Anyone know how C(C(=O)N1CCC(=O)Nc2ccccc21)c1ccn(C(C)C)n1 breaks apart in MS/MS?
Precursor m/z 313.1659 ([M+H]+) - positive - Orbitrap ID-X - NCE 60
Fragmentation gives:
**S above 30% of base peak** 81.045,109.040
**M 5-30%** 99.055,121.076,123.092,145.076
**W below 5%** 94.065,151.087,199.099
